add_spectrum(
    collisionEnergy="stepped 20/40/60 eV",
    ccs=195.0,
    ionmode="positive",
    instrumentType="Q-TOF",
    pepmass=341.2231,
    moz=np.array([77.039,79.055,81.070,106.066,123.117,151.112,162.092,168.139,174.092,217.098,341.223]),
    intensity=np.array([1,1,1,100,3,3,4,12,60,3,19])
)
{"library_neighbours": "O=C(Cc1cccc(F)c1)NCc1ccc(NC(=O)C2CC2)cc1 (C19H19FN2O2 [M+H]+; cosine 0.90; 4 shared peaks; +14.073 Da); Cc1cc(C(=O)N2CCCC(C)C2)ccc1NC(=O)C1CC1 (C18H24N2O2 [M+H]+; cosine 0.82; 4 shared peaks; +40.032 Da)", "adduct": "[M+H]+", "candidate_formulas": "C21H28N2O2 (+2.2 ppm), C19H33O3P (-2.7 ppm), C16H28F4N2O (+6.0 ppm), C18H32N2O2S (-7.7 ppm), C14H33N2O5P (+9.2 ppm); 30 CHNOPSFCl formulas within 10 ppm", "formula": "C21H28N2O2", "fragments": "174.092 C11H12NO+; 168.139 C10H18NO+; 106.066 C7H8N+", "smiles": "CC(C)=CC1C(C(=O)NCc2ccc(NC(=O)C3CC3)cc2)C1(C)C"}
